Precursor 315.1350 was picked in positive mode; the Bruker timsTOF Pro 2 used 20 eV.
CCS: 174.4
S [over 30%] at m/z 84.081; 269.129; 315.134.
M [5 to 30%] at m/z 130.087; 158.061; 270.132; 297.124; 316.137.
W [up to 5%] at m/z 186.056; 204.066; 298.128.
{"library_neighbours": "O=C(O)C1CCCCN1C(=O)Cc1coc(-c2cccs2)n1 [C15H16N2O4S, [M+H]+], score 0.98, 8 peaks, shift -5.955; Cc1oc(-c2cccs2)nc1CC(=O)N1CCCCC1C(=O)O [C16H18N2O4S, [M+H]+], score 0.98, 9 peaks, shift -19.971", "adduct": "[M+H]+", "neutral_mass": "314.1267", "formula": "C17H18N2O4", "fragments": "297.124 C17H17N2O3+; 269.129 C16H17N2O2+; 158.061 C10H8NO+; 130.087 C6H12NO2+; 84.081 C5H10N+", "diagnostic_ions": "84.081 = tetrahydropyridinium (piperidine type)", "smiles": "O=C(O)C1CCCCN1C(=O)Cc1coc(-c2ccccc2)n1"}
